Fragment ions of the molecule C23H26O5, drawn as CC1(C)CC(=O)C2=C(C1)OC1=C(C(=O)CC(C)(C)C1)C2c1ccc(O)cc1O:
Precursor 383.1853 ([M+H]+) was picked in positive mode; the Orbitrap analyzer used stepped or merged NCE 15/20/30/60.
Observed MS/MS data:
159.044  5; 187.039  66; 243.102  100
